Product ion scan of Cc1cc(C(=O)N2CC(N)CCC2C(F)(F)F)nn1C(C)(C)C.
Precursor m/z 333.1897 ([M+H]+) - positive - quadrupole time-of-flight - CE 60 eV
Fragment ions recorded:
MAJOR (over 30%):
109.0397 [C5H5N2O+]
MODERATE (5 to 30%):
152.0685 [C6H9F3N+]
MINOR (up to 5%):
135.0220, 134.0185, 124.0371 [C4H5F3N+]
CCS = 176.0
